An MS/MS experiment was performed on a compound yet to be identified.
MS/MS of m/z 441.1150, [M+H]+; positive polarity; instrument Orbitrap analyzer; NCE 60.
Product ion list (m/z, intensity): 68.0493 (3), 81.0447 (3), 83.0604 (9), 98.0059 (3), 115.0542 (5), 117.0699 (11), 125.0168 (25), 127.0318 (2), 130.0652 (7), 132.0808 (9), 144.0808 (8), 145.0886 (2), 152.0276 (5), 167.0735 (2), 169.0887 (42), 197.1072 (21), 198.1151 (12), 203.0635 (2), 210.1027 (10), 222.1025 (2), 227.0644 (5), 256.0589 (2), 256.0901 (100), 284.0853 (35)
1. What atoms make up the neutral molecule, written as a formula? C22H21ClN4O2S
2. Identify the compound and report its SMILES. COc1ccc(Cl)cc1NC(=O)CSc1nccc(N2CCc3ccccc3C2)n1
